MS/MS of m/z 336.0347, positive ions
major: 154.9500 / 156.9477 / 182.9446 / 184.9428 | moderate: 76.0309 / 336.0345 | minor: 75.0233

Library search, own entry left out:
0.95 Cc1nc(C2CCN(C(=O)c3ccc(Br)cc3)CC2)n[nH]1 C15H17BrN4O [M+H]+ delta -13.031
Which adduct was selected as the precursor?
[M+H]+
Which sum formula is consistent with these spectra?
C14H14BrN3O2
Interpreted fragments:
182.9446 C7H4BrO+; 154.9500 C6H4Br+; 76.0309 C6H4+
Functional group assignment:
amide; benzene ring; pyrrolidine; aryl bromide
What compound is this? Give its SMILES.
Cc1noc(C2CCN(C(=O)c3ccccc3Br)C2)n1
Instrument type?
Bruker timsTOF Pro 2
Energy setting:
20/40/60 eV combined
CCS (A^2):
163.5
